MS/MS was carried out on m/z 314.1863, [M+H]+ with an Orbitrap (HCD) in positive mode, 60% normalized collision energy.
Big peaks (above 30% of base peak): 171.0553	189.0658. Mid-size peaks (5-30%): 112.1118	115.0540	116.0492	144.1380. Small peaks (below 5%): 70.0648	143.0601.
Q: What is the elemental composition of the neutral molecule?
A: C18H23N3O2
Q: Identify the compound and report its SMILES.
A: c1ccccc1-c1cc(C(=O)N2CCC(CCOC)CC2)[nH]n1
Q: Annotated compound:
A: 4-(2-METHOXYETHYL)-1-(3-PHENYL-1H-PYRAZOLE-5-CARBONYL)PIPERIDINE
